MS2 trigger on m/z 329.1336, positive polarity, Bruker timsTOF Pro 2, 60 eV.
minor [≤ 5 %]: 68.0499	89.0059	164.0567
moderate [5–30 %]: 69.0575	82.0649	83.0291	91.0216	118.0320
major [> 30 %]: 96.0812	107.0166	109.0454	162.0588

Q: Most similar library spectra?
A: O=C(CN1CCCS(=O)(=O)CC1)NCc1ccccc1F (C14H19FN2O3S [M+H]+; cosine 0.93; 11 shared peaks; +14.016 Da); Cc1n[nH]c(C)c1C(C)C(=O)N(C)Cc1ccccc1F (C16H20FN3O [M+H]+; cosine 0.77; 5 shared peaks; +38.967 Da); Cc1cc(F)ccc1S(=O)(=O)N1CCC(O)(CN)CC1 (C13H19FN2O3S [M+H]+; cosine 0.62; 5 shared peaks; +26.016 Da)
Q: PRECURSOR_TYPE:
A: [M+H]+
Q: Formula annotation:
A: C15H21FN2O3S
Q: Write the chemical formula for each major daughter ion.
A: 162.0588 C6H12NO2S+, 109.0454 C7H6F+, 107.0166 C3H7O2S+
Q: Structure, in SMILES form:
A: CN(Cc1ccc(F)cc1)C(=O)CN1CCCS(=O)(=O)CC1
